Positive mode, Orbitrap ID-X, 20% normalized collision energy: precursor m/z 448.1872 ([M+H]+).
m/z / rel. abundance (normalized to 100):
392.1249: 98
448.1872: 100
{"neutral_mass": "447.1794", "candidate_formulas": "C25H25N3O5 (+1.1 ppm), C15H23F6N7O2 (-4.1 ppm), C18H22FN9O4 (+4.6 ppm); 89 CHNOPSFCl formulas within 5 ppm", "formula": "C25H25N3O5", "class": "Camptothecins", "smiles": "CCC1(O)C(=O)OCc2c1cc1n(c2=O)Cc2c-1nc1ccccc1c2C=NOC(C)(C)C", "name": "Gimatecan"}
